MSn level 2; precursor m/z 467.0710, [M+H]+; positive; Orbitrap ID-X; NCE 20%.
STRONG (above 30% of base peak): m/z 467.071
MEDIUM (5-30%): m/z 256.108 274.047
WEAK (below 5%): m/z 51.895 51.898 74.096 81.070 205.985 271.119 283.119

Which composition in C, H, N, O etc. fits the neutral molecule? C22H19BrN4O3
Annotated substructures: ketone, methoxy, benzene ring, pyrazole, aryl bromide
SMILES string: COc1cccc(-n2nc3c(=O)n(CC(=O)c4ccc(Br)cc4)nc(C)c3c2C)c1
